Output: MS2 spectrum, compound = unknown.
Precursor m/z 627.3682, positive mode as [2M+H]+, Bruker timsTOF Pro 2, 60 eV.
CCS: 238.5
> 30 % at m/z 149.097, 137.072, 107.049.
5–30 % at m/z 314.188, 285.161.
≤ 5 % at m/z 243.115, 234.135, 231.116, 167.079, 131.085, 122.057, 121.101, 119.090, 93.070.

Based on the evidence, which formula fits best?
C18H23N3O2
What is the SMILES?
CC(C)Oc1cccc(Cn2cnc3c(c2=O)CCNCC3)c1
